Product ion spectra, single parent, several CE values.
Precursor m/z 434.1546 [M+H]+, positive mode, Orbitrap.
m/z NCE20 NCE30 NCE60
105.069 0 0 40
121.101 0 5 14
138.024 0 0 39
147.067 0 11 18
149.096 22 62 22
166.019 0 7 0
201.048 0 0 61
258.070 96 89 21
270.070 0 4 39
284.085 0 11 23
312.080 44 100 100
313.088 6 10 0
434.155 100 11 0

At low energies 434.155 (C24H24N3O3S+) dominates the spectrum; 312.080 (C16H14N3O2S+) does so at high energies.
1. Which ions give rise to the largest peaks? 312.080 C16H14N3O2S+; 284.085 C15H14N3OS+; 270.070 C14H12N3OS+; 258.070 C13H12N3OS+; 201.048 C11H9N2S+; 149.096 C10H13O+; 147.067 C9H9NO+; 138.024 C6H6N2S+
2. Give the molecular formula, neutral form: C24H23N3O3S
3. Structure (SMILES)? Cc1ccc(C)c(OC(C)C(=O)Nc2ccc(-c3csc4nc(C)cc(=O)n34)cc2)c1
